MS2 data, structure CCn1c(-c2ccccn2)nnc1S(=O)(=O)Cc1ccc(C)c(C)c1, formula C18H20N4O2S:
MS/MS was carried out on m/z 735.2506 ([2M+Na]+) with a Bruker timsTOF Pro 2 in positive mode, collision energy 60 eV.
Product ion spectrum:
#Peak m/z	height	label
91.0548	2	C7H7+
119.0864	100	C9H11+
127.0274	20
133.0763	3
211.1218	18
245.1060	5
315.1583	53
CCS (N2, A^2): 263.4
